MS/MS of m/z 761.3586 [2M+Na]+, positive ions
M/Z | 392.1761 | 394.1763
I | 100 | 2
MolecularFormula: C21H24FN3O2
Instrument: Bruker timsTOF Pro 2
Which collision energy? 60 eV
Collision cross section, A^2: 274.8
